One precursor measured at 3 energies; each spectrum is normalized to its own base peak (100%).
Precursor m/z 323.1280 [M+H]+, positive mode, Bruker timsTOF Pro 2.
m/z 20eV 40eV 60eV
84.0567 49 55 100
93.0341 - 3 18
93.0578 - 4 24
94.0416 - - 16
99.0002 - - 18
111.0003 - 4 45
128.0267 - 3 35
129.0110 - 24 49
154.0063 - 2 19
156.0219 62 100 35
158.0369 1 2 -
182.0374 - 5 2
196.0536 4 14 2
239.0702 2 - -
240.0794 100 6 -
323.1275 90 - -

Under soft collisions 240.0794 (C12H15ClNO2+) leads; under hard collisions 84.0567 (C3H6N3+) leads.
FRAGMENTS: 240.0794 C12H15ClNO2+; 196.0536 C10H11ClNO+; 156.0219 C7H7ClNO+; 154.0063 C7H5ClNO+; 129.0110 C6H6ClO+; 128.0267 C6H7ClN+; 111.0003 C6H4Cl+; 99.0002 C5H4Cl+
FORMULA: C15H19ClN4O2
SMILES: c1c(Cl)ccc(OCC2CCCO2)c1NCc1nncn1C
